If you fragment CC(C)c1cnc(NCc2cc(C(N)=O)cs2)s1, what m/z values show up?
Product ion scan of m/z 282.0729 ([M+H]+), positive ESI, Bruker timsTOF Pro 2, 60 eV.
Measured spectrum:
{113.0061,1.00 [C5H5OS+]  85.0112,0.47 [C4H5S+]  94.9952,0.21 [C5H3S+]  97.0110,0.19 [C5H5S+]  140.0169,0.16 [C6H6NOS+]  112.0224,0.08 [C5H6NS+]  68.9797,0.06 [C3HS+]  139.0329,0.06 [C6H7N2S+]}
